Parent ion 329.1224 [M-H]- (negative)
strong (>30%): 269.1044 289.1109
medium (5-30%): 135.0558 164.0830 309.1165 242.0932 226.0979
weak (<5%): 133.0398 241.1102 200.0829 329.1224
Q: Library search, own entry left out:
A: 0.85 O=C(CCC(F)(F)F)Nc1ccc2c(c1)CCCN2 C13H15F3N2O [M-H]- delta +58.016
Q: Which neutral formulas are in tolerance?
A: C13H21F3O6 (+2.0 ppm), C14H17F3N4O2 (-2.1 ppm), C12H27O6PS (+9.3 ppm), C16H18N4O4 (-9.5 ppm); 60 CHNOPSFCl formulas within 10 ppm
Q: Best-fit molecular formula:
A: C14H17F3N4O2
Q: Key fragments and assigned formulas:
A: 309.1165 C14H15F2N4O2-; 289.1109 C14H14FN4O2-; 269.1044 C14H13N4O2-; 242.0932 C13H12N3O2-; 226.0979 C13H12N3O-; 164.0830 C8H10N3O-; 135.0558 C7H7N2O-; 133.0398 C7H5N2O-
Q: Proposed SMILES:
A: NC(=O)C1CN(CC(=O)NCc2cccnc2)CC1C(F)(F)F
Q: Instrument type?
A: Bruker timsTOF Pro 2
Q: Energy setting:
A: 20 eV
Q: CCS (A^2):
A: 170.6
